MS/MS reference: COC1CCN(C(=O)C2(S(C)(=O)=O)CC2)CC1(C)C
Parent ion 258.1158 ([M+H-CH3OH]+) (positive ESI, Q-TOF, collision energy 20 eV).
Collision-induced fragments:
TALL, above 30% of base peak: 95.086 [C7H11+]	147.012 [C5H7O3S+]	176.038 [C6H10NO3S+]	258.116 [C12H20NO3S+]
SHORT, below 5%: 149.007	164.038 [C5H10NO3S+]	178.035
CCS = 154.8
